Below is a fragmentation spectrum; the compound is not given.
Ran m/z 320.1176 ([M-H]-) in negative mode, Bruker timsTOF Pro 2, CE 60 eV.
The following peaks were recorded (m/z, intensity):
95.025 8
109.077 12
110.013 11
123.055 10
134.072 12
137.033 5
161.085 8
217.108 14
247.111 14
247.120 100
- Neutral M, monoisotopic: 321.1259
- Give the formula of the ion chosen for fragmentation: C14H18N5O2S-
- Can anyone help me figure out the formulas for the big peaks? 123.055 C6H7N2O-; 109.077 C6H9N2-
- Any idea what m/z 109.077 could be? C6H9N2-
- What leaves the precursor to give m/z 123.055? C8H11N3OS
- Give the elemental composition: C14H19N5O2S
- Hydrogen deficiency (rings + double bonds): 8
- List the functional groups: amide; pyrazole
- Putative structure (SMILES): Cc1nnc(NC(=O)C2CCOC2c2c(C)nn(C)c2C)s1
- Molecule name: (2S,3S)-N-(5-methyl-1,3,4-thiadiazol-2-yl)-2-(1,3,5-trimethyl-1H-pyrazol-4-yl)oxolane-3-carboxamide
